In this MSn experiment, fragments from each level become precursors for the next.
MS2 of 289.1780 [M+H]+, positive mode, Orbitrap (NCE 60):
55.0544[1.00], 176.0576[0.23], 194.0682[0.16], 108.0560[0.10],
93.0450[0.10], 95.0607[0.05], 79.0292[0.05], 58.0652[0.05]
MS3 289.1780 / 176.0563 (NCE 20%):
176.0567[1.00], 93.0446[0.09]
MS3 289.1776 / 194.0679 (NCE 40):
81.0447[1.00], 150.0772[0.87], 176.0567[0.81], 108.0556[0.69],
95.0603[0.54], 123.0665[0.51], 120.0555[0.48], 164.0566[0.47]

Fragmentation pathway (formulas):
C14H21N6O+, minus C7H15N gives C7H6N5O+
FORMULA: C14H20N6O
SMILES: CN(C(=O)c1n[nH]nc1-c1ccnn1C)C1CC(C)(C)C1
